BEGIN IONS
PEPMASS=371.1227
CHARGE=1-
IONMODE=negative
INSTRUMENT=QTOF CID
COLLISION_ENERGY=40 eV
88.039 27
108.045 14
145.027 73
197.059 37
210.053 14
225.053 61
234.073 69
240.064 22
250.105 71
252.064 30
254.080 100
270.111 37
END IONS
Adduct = [M-H]-
Formula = C17H19F3N2O4
Precursor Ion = C17H18F3N2O4-
Fragments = 254.080 C13H11F3NO-, 250.105 C14H14F2NO-, 234.073 C13H10F2NO-, 225.053 C12H8F3O-, 145.027 C7H4F3-
Smiles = CN(CC(=O)O)C(=O)C1CCC(=O)N(C)C1c1ccc(C(F)(F)F)cc1
